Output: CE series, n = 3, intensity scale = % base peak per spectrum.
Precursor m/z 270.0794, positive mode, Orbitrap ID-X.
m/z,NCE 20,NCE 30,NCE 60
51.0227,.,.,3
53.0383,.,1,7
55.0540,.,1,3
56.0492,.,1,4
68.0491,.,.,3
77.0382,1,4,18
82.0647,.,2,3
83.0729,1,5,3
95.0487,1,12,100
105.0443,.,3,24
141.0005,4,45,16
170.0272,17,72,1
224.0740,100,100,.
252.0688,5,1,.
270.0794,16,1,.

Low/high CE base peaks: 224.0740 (C11H14NO2S+) / 95.0487 (C6H7O+).
ADDUCT: [M+H]+
FRAGMENTS: 224.0740 C11H14NO2S+, 170.0272 C7H8NO2S+, 141.0005 C6H5O2S+, 95.0487 C6H7O+, 77.0382 C6H5+
FORMULA: C12H15NO4S
SMILES: O=C(O)C1CCCN(S(=O)(=O)c2ccccc2)C1
NAME: 1-(phenylsulfonyl)piperidine-3-carboxylic acid
